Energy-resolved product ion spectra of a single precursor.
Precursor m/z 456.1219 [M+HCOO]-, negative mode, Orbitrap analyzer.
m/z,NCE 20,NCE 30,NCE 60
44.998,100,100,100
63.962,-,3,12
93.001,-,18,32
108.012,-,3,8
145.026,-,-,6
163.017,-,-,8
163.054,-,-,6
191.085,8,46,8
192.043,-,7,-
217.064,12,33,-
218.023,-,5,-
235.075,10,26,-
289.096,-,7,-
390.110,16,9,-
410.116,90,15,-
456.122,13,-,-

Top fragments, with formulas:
410.116 C16H20F4N3O3S-; 390.110 C16H19F3N3O3S-; 191.085 C7H15N2O2S-; 93.001 C2H5O2S-; 63.962 O2S-
Provide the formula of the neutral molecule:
C16H21F4N3O3S
Assigned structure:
CCS(=O)(=O)N1CCC(NC(=O)NCc2ccc(F)cc2C(F)(F)F)CC1
